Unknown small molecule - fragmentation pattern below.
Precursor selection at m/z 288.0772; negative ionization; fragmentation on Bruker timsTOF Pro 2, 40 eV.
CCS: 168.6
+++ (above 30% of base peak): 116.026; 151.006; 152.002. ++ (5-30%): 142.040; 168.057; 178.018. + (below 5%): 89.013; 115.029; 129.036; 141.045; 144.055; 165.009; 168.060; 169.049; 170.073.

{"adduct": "[M-H]-", "neutral_mass": "289.0843", "precursor_ion": "C12H11ClN7-", "fragments": "178.018 C8H5ClN3-, 170.073 C10H8N3-, 168.057 C10H6N3-, 152.002 C6H3ClN3-, 151.006 C7H4ClN2-, 142.040 C8H4N3-, 116.026 C6H2N3-, 115.029 C7H3N2-", "formula": "C12H12ClN7", "rdbe": "10", "groups": "nitrile; pyridine; piperidine; aryl chloride", "smiles": "N#Cc1cnc(N2CCCC(c3nnn[nH]3)C2)c(Cl)c1", "name": "5-chloro-6-[3-(1H-1,2,3,4-tetrazol-5-yl)piperidin-1-yl]pyridine-3-carbonitrile"}
